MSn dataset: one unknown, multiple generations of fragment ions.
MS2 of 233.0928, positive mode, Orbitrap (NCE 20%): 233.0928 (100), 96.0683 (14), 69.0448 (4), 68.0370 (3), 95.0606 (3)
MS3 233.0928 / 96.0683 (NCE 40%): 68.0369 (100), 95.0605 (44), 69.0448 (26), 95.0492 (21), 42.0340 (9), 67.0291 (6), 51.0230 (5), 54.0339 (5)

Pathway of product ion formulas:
C12H13N2O3+, minus C7H5O3 gives C5H8N2+
Selected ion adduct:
[M+H]+
What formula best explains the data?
C12H12N2O3
Which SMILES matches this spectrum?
c1(C(=O)O)ccc(OCCn2ccnc2)cc1
State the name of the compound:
Dazoxiben
